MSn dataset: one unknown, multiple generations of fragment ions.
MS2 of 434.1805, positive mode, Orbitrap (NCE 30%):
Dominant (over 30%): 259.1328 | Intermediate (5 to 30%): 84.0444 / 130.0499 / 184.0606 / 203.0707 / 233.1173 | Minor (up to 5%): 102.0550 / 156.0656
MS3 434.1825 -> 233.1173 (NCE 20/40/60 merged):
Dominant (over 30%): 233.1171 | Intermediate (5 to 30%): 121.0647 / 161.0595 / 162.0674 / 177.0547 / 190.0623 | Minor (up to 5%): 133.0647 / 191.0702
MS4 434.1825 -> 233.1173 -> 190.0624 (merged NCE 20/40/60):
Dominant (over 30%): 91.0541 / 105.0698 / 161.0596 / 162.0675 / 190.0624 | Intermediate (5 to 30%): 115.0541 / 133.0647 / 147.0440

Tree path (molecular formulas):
C22H28NO8+ -(C8H11NO5)-> C14H17O3+ -(C3H7)-> C11H10O3+
- So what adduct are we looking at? [M+H]+
- Neutral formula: C22H27NO8
- Chemical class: Organic acids and derivatives / Carboxylic acids and derivatives
- Title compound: EiM07-16994
- Structure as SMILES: CCCCc1cc(=O)oc2c(C)c(OC(C)C(=O)NC(CCC(=O)O)C(=O)O)ccc12
